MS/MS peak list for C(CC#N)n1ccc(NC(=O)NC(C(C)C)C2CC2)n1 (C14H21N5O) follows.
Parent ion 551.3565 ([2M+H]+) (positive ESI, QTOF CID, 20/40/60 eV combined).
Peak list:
strong (>30%): 180.088 163.064
medium (5-30%): 110.035 276.184
weak (<5%): 137.082
